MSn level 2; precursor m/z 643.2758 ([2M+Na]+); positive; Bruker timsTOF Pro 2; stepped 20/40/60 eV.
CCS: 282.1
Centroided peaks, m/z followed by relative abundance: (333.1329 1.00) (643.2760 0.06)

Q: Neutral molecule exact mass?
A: 310.1430
Q: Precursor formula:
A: C34H36N8NaO4+
Q: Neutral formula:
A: C17H18N4O2
Q: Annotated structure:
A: O=c1cc(CN2CCOC(c3ccccc3)C2)[nH]c2ccnn12
